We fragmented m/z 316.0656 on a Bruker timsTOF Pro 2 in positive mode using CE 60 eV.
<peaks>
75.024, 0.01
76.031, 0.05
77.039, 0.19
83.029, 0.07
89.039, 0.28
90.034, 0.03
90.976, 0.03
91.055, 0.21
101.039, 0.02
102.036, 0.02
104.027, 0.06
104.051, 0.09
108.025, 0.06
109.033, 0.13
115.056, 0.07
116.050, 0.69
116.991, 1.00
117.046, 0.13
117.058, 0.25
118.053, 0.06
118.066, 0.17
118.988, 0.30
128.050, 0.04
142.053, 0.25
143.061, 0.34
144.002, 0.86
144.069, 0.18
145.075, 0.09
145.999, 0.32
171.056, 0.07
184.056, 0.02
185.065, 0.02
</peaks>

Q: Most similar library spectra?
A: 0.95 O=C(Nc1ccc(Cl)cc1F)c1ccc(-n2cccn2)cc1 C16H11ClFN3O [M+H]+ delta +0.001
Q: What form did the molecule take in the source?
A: [M+H]+
Q: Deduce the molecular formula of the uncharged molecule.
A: C16H11ClFN3O
Q: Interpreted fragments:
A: 171.056 C10H7N2O+; 144.069 C9H8N2+; 144.002 C6H4ClFN+; 109.033 C6H4FN+; 108.025 C6H3FN+; 89.039 C7H5+; 77.039 C6H5+
Q: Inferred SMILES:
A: O=C(Nc1ccc(F)cc1Cl)c1ccc(-n2cccn2)cc1
Q: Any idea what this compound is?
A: N-(2-chloro-4-fluorophenyl)-4-(1H-pyrazol-1-yl)benzamide
